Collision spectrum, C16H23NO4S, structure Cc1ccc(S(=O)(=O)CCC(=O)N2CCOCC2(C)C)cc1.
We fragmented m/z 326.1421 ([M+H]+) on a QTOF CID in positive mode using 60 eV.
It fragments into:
strong (>30%): 91.055 98.061 111.027 139.022
medium (5-30%): 67.056 77.039 78.048
weak (<5%): 125.016
